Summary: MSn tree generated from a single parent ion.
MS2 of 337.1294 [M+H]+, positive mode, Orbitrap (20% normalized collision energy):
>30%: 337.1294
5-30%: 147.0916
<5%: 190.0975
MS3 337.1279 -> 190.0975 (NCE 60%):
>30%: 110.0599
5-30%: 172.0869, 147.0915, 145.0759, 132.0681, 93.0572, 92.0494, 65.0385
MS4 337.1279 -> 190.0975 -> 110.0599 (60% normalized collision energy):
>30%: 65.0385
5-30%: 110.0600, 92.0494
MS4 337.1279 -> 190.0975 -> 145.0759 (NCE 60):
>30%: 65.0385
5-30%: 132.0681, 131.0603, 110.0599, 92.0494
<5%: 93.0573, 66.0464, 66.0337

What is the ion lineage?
C18H17N4O3+ -(C8H5NO2)-> C10H12N3O+ -(CH3NO)-> C9H9N2+
What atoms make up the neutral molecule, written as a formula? C18H16N4O3. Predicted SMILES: Cc1ccn2c(C(=O)NN=Cc3ccc4c(c3)OCO4)c(C)nc2c1.
